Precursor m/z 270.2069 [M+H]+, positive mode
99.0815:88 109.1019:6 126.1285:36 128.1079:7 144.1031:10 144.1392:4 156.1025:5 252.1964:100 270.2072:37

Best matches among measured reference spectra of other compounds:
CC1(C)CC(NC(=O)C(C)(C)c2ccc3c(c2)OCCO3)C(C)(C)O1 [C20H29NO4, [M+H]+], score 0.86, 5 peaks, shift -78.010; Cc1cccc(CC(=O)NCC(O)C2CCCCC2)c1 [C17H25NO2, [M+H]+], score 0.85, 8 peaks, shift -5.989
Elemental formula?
C15H27NO3
Peak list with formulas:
252.1964 C15H26NO2+, 156.1025 C8H14NO2+, 144.1392 C8H18NO+, 144.1031 C7H14NO2+, 128.1079 C7H14NO+, 126.1285 C8H16N+, 109.1019 C8H13+, 99.0815 C6H11O+
Detected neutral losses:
H2O (water) to 252.1964
What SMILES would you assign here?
CC1CC(C)C(C(=O)NCC(O)C2CCCCC2)O1
Identify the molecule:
N-(2-cyclohexyl-2-hydroxyethyl)-3,5-dimethyloxolane-2-carboxamide
MS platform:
Bruker timsTOF Pro 2
Collision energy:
20 eV
CCS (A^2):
165.9
